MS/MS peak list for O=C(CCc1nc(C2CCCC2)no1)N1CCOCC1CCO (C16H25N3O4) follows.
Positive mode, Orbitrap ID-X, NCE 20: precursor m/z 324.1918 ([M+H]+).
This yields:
Peak m/z   norm. int. ion
================================
306.182    100        C16H24N3O3+
324.192    77         C16H26N3O4+
114.091    60         C6H12NO+
165.066    30         C8H9N2O2+
214.108    24
86.060     22         C4H8NO+
193.097    10         C10H13N2O2+
168.102    8          C9H14NO2+
